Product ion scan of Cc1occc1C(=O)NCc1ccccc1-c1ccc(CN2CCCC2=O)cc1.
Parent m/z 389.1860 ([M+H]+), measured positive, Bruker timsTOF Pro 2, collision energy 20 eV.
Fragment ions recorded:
- S (30-100%): 98.0604 [C5H8NO+]	179.0859 [C14H11+]	389.1868 [C24H25N2O3+]
- M (5-30%): 264.1382 [C18H18NO+]	275.1067 [C19H15O2+]	287.1070 [C20H15O2+]	304.1335 [C20H18NO2+]	307.1436 [C19H19N2O2+]
